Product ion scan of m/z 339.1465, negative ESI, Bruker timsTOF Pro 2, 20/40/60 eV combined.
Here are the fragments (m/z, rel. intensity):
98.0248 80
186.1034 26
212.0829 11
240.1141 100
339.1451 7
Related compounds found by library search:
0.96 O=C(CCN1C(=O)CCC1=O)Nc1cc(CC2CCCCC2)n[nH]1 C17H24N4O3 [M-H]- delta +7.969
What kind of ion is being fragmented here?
[M-H]-
Neutral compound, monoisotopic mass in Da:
340.1535
Candidate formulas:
C18H20N4O3 (+0.7 ppm), C18H28O2S2 (+2.1 ppm), C9H25N8O2PS (-6.2 ppm), C18H25FO3S (+8.6 ppm); 51 CHNOPSFCl formulas within 10 ppm
Elemental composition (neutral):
C18H20N4O3
Which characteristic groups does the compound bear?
amide, imide, benzene ring, pyrazole
What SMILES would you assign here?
Cc1cc(C)cc(-c2cc(NC(=O)CCN3C(=O)CCC3=O)[nH]n2)c1
Identified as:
N-[3-(3,5-dimethylphenyl)-1H-pyrazol-5-yl]-3-(2,5-dioxopyrrolidin-1-yl)propanamide
